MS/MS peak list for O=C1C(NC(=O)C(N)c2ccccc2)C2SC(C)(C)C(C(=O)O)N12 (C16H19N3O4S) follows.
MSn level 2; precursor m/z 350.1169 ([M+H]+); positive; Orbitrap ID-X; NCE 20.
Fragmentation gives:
large: 106.0648 [C7H8N+], 192.0475 [C10H10NOS+]. medium: 160.0424 [C6H10NO2S+], 174.0548 [C10H8NO2+]. small: 70.0649 [C4H8N+], 114.0006 [C4H4NOS+], 164.0527, 211.0713 [C9H11N2O4+], 305.0956 [C15H17N2O3S+], 350.1165 [C16H20N3O4S+].
